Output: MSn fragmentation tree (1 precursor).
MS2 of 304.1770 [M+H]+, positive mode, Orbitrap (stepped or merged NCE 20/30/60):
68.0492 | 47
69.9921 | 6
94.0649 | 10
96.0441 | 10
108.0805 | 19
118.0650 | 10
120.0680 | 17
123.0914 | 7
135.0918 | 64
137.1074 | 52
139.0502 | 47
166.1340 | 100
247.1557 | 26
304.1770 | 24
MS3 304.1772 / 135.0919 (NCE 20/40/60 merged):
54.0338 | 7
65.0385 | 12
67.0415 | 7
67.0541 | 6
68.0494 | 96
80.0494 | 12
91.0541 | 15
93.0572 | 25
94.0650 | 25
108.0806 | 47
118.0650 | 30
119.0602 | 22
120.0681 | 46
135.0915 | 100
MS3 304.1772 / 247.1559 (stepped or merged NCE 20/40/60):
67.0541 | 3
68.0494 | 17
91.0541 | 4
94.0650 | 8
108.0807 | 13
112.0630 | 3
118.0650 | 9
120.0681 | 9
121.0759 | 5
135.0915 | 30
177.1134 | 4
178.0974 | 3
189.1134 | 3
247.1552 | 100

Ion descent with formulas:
C15H22N5O2+, minus C7H11N3O2 gives C8H11N2+
Formula	C15H21N5O2
Smiles	Cc1nc(NC(=O)N(C)Cc2cnc(C(C)C)nc2)oc1C
Name	3-(4,5-dimethyl-1,3-oxazol-2-yl)-1-methyl-1-{[2-(propan-2-yl)pyrimidin-5-yl]methyl}urea
